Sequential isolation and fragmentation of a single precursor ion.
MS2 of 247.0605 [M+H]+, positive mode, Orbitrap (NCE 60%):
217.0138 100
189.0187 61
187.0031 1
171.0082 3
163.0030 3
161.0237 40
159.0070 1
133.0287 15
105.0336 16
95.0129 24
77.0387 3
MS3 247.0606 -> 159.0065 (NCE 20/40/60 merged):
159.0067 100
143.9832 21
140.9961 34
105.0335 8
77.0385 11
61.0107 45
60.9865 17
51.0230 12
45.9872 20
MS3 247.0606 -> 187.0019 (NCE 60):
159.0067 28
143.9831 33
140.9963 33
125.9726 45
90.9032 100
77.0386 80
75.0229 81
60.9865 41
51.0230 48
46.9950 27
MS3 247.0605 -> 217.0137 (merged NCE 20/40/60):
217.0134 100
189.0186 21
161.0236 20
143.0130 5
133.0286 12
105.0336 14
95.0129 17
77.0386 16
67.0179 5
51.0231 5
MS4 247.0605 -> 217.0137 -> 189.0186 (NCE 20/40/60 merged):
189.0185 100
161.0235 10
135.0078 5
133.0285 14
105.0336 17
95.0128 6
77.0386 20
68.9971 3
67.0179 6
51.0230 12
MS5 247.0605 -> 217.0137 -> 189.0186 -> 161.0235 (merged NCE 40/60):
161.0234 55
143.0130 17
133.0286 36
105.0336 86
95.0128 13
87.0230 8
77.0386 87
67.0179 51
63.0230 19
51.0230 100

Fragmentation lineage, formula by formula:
C13H11O5+ -(C3H8O)-> C10H3O4+
C13H11O5+ -(C2H6)-> C11H5O5+ -(CO)-> C10H5O4+ -(CO)-> C9H5O3+
FORMULA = C13H10O5
CLASS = Furanocoumarins
NAME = Isopimpinellin
SMILES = COc1c2ccoc2c(OC)c2oc(=O)ccc12
